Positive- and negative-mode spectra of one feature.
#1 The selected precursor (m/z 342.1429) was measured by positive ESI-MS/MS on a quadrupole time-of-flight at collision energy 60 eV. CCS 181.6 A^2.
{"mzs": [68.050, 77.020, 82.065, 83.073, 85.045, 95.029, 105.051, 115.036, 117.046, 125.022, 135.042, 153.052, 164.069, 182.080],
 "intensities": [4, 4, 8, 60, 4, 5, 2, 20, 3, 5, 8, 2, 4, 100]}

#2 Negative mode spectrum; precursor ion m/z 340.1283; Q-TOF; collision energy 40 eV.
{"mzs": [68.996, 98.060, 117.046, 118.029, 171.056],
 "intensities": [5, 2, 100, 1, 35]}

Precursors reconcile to 341.1356 from 342.1429 as [M+H]+; 341.1356 from 340.1283 as [M-H]-.
1. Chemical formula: C16H18F3N3O2
2. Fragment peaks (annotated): from the [M-H]- precursor, 171.056 C10H7N2O-, 117.046 C7H5N2-, 68.996 CF3-
3. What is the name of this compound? N-(4-cyanophenyl)-3-[2-(2,2,2-trifluoro-1-hydroxyethyl)pyrrolidin-1-yl]propanamide
4. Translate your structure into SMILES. N#Cc1ccc(NC(=O)CCN2CCCC2C(O)C(F)(F)F)cc1
